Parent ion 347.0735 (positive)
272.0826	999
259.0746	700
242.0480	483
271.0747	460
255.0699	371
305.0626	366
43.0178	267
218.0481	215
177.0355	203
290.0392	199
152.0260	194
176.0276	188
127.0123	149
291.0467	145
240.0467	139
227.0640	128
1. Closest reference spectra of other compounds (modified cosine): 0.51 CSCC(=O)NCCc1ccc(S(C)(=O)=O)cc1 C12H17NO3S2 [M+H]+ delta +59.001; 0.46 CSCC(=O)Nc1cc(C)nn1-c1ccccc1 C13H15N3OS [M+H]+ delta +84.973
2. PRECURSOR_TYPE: [M+H]+
3. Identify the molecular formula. C16H15ClN4OS
4. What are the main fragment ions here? 259.0746 C13H12ClN4+, 255.0699 C13H11N4S+, 242.0480 C13H9ClN3+
5. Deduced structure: CC(=O)CSc1nnc(C)c2c(C)n(-c3ccccc3Cl)nc12
6. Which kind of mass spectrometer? Orbitrap ID-X
7. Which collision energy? 60% (normalized)
